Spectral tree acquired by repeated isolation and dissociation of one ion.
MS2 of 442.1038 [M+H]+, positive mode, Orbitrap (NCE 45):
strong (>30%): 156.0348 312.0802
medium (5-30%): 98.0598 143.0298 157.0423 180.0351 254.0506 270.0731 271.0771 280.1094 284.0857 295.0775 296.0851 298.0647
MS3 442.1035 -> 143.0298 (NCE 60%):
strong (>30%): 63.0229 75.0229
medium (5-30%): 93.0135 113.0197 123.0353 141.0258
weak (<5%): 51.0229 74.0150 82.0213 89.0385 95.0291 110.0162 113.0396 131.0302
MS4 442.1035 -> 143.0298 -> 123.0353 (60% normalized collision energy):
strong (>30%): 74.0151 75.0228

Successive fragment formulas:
C22H18F2N3O3S+ -(C15H13N3O2S)-> C7H5F2O+
Formula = C22H17F2N3O3S
Smiles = Cc1nc2scc(-c3cccc(NC(=O)COc4ccc(F)cc4F)c3)n2c(=O)c1C
